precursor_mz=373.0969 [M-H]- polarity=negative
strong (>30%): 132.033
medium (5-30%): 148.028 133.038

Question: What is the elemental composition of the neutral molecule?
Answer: C17H18N4O4S
Question: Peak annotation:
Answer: 132.033 C7H4N2O-
Question: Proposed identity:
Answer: 5-({3-[(6-methylpyridin-3-yl)oxy]pyrrolidin-1-yl}sulfonyl)-2,3-dihydro-1H-1,3-benzodiazol-2-one
Question: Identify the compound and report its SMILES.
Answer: Cc1ccc(OC2CCN(S(=O)(=O)c3ccc4[nH]c(=O)[nH]c4c3)C2)cn1
Question: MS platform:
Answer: Bruker timsTOF Pro 2
Question: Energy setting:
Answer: 60 eV
Question: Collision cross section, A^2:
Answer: 191.7
